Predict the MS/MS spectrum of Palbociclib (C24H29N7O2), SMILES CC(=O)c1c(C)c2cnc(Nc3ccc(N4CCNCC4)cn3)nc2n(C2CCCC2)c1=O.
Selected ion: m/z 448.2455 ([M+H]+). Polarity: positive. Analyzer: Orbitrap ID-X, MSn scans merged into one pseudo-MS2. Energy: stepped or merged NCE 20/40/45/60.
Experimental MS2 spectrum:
High [30-100%]: [83.0602 / 380.1829 / 448.2454]
Mid [5-30%]: [56.0494 / 162.1025 / 201.0770 / 298.1298 / 319.1303]
